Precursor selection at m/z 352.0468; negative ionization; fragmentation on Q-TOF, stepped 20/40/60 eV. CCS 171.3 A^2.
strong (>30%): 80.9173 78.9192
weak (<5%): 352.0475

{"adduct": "[M-H]-", "formula": "C15H17BrFN3O", "groups": "methoxy, tertiary amine, benzene ring, pyrrolidine, imidazole, aryl fluoride, aryl bromide", "smiles": "C(c1ccc(F)cc1Br)N1CC(OC)CC1c1ncc[nH]1", "name": "2-[(4R)-1-[(2-bromo-4-fluorophenyl)methyl]-4-methoxypyrrolidin-2-yl]-1H-imidazole"}
